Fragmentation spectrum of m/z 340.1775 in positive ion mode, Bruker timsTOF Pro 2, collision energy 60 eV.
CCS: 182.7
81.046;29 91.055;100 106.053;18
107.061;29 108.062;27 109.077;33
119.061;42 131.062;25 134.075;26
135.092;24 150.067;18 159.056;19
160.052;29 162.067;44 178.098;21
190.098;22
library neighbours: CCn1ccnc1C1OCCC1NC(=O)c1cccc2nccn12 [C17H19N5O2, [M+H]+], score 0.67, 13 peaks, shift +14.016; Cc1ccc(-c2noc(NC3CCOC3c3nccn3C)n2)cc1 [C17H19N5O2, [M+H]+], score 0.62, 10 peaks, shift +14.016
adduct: [M+H]+
neutral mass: 339.1695
candidate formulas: C9H23FN9O2P (+1.7 ppm), C18H21N5O2 (+2.1 ppm), C15H27F2NO3S (+6.6 ppm), C14H27ClFN3O3 (-6.7 ppm), C23H21N3 (-9.8 ppm); 33 CHNOPSFCl formulas within 10 ppm
formula: C18H21N5O2
fragments: 162.067 C8H8N3O+; 160.052 C8H6N3O+; 131.062 C8H7N2+; 119.061 C7H7N2+; 109.077 C6H9N2+; 107.061 C6H7N2+; 91.055 C7H7+; 81.046 C4H5N2+
rdbe: 11
smiles: CCn1ccnc1C1OCCC1Nc1nc(-c2ccc(C)cc2)no1
name: N-[(2S,3S)-2-(1-ethyl-1H-imidazol-2-yl)oxolan-3-yl]-3-(4-methylphenyl)-1,2,4-oxadiazol-5-amine
